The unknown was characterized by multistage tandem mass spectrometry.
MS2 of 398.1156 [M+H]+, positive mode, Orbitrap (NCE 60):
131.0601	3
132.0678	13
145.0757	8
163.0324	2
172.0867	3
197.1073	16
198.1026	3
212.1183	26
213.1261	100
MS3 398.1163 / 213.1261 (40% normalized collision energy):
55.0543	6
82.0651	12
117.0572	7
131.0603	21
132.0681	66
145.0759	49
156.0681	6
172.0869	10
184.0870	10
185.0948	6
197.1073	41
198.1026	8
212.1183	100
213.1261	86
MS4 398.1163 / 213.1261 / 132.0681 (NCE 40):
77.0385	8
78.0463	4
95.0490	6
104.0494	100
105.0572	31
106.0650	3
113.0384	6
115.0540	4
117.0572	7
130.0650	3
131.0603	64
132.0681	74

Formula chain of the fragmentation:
C20H20N3O4S+, minus C7H5O4S gives C13H15N3+
1. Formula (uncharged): C20H19N3O4S
2. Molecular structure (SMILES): O=S(=O)(Nc1ccccc1-c1cn2c(n1)CCCC2)c1ccc2c(c1)OCO2
